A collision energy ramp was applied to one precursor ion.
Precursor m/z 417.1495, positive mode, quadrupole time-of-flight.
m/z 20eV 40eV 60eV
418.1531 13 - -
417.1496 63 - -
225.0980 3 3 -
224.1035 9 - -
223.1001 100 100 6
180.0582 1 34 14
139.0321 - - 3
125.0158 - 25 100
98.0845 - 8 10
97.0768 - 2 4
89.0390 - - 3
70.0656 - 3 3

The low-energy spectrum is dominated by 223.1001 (C12H16ClN2+), the high-energy spectrum by 125.0158 (C7H6Cl+).
What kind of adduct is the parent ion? [M+H]+
Fragmentation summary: 223.1001 C12H16ClN2+, 125.0158 C7H6Cl+, 98.0845 C5H10N2+
Molecular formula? C21H22ClFN4O2
What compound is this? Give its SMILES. Fc1ccc(OCc2noc(CN3CCN(Cc4cccc(Cl)c4)CC3)n2)cc1
